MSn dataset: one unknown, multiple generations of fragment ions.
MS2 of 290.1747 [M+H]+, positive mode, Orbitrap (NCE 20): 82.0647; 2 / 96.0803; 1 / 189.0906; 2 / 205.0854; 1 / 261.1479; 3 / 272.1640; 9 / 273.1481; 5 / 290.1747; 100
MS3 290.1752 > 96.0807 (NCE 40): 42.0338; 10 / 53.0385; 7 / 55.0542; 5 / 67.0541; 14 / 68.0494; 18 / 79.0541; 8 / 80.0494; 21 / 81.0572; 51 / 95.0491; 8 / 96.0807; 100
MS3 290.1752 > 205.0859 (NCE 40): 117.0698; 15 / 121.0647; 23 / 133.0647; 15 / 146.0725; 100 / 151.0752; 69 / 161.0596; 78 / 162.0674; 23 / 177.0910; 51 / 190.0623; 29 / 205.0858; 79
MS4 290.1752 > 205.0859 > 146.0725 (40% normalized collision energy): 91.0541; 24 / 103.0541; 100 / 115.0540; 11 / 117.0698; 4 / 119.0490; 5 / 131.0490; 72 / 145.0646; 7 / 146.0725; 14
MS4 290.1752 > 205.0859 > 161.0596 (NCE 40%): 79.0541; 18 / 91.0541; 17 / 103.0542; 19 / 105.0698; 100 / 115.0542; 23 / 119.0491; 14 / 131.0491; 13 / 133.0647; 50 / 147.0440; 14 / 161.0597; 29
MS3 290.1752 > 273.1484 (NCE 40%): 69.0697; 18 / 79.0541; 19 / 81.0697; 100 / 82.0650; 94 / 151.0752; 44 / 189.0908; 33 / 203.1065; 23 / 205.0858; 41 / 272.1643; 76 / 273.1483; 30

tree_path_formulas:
C17H24NO3+ -(C11H14O3)-> C6H10N+
C17H24NO3+ -(C5H11N)-> C12H13O3+ -(C2H3O2)-> C10H10O+
C17H24NO3+ -(C5H11N)-> C12H13O3+ -(C2H4O)-> C10H9O2+
C17H24NO3+ -(H3N)-> C17H21O3+
Formula: C17H23NO3
Class: Benzenoids > Indanes > Indanones
Smiles: COc1cc2c(cc1OC)C(=O)C(CC1CCNCC1)C2
